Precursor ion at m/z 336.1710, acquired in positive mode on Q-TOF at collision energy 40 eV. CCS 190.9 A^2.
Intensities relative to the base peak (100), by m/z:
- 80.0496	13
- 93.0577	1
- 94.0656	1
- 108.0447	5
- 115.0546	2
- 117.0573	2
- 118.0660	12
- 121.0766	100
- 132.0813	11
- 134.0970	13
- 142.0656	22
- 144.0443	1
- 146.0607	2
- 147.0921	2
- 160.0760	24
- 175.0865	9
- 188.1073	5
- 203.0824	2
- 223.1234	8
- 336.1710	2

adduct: [M+H]+
neutral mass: 335.1634
fragments: 175.0865 C10H11N2O+; 160.0760 C10H10NO+; 142.0656 C10H8N+; 134.0970 C9H12N+; 132.0813 C9H10N+; 121.0766 C7H9N2+; 118.0660 C8H8N+; 80.0496 C5H6N+
formula: C20H21N3O2
groups: amide, lactam, benzene ring, pyridine
smiles: Cc1ccc2c(c1)N(C(=O)C1CC(=O)N(C)C1c1cccnc1)CC2
name: 1-methyl-4-(6-methyl-2,3-dihydro-1H-indole-1-carbonyl)-5-(pyridin-3-yl)pyrrolidin-2-one
